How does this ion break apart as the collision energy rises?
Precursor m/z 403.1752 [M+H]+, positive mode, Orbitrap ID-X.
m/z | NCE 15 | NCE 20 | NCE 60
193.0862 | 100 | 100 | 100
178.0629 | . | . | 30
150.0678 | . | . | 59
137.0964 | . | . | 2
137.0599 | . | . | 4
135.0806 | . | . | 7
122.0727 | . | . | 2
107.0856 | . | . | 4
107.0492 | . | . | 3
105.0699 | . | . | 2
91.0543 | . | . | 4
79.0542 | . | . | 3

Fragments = 193.0862 C11H13O3+, 178.0629 C10H10O3+, 150.0678 C9H10O2+
Formula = C22H26O7
Smiles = COc1c(C)c(O)c(C)c(C)c1C(=O)Oc1c(C)c(C)c(C(=O)O)c(OC)c1C
